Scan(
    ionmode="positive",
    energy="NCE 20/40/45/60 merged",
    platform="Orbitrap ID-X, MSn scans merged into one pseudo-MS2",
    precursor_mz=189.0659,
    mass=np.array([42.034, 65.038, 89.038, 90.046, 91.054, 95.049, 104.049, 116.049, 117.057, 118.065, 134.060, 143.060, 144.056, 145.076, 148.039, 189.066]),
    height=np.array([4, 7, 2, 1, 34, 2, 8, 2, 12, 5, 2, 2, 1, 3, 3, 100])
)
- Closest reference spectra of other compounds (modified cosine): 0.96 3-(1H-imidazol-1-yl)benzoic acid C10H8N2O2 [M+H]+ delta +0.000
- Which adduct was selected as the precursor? [M+H]+
- Formula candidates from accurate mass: C10H8N2O2 (+0.2 ppm), C7H12ClF3 (+3.5 ppm), C5H11F3N2S (-4.7 ppm), C5H9ClN6 (+4.8 ppm)
- Composition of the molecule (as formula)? C10H8N2O2
- Which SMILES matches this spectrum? O=C(O)c1ccc(-n2ccnc2)cc1
- What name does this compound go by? 4-(1H-Imidazol-1-yl)benzoic acid
